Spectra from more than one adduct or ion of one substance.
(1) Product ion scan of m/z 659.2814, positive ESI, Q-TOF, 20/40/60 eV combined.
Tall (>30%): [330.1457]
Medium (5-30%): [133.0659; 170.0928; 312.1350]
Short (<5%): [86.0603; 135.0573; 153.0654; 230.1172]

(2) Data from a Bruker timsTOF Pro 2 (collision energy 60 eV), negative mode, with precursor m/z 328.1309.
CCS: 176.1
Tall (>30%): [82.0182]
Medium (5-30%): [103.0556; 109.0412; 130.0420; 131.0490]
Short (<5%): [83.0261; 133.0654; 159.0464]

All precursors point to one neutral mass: 329.1371 from 659.2814 as [2M+H]+, 329.1382 from 328.1309 as [M-H]-.
- Give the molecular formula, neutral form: C17H19N3O4
- MS2 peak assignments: from the [2M+H]+ precursor, 330.1457 C17H20N3O4+, 312.1350 C17H18N3O3+, 170.0928 C7H12N3O2+, 133.0659 C9H9O+
- Structure, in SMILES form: O=C(Cc1ccc2c(c1)COC2)NC1COCC1Oc1cn[nH]c1
